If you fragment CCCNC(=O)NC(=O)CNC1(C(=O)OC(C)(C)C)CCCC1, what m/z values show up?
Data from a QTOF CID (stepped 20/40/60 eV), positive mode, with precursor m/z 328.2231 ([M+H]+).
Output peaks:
High, over 30% at m/z 96.082 167.082 213.088.
Mid, 5 to 30% at m/z 67.055 114.092 141.103 142.087 143.085 272.161.
Ion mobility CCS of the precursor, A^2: 186.5
